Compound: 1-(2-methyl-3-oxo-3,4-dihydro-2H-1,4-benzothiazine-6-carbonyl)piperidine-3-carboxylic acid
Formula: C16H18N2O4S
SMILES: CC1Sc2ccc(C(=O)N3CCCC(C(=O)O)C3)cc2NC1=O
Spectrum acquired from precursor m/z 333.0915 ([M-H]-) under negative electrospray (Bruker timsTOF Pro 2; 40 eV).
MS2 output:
m/z,intensidad,asignación
122.006,7,C6H4NS-
163.009,4,
178.033,100,C9H8NOS-
233.039,4,C11H9N2O2S-
245.075,5,C13H13N2OS-
261.107,11,C14H17N2OS-
271.089,2,C15H15N2OS-
289.101,38,C15H17N2O2S-
CCS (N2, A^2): 186.0
